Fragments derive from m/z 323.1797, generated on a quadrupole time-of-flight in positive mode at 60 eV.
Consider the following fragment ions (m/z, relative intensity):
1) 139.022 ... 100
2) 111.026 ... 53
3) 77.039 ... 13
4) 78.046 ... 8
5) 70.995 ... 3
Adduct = [M+H]+
Formula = C17H26N2O2S
Smiles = CCCC(=O)NCC1CCCN(C(=O)c2cc(C)sc2C)C1
